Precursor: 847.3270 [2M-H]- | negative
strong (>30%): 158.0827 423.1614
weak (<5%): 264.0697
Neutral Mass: 424.1668
Formula: C20H28N2O6S
Fragments: 264.0697 C13H14NO3S-; 158.0827 C7H12NO3-
Smiles: O=C(O)CC1(NC(=O)Cc2ccc(S(=O)(=O)N3CCCCC3)cc2)CCOCC1
Instrument: Bruker timsTOF Pro 2
Collision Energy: 20/40/60 eV combined
Ccs: 274.9
